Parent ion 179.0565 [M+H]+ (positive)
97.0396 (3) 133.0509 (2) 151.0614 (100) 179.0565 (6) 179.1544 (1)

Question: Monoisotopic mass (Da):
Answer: 178.0491
Question: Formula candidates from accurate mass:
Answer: C7H6N4O2 (+0.8 ppm), C7H14OS2 (+3.5 ppm)
Question: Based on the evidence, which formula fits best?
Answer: C7H6N4O2
Question: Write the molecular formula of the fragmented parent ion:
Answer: C7H7N4O2+
Question: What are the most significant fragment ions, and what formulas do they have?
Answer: 151.0614 C6H7N4O+
Question: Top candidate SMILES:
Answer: O=C(O)Cc1nc2ncccn2n1
Question: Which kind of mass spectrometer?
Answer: Orbitrap ID-X
Question: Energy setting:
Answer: 30% (normalized)
